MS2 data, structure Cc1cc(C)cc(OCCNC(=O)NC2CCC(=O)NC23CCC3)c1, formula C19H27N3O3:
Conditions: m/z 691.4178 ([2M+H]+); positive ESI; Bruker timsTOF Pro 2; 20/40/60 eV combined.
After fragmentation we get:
87.056:26[C3H7N2O+] 138.092:190[C8H12NO+] 155.119:282[C8H15N2O+] 166.123:276[C10H16NO+] 181.099:25[C9H13N2O2+] 224.140:124[C11H18N3O2+] 346.214:999[C19H28N3O3+] 691.418:24
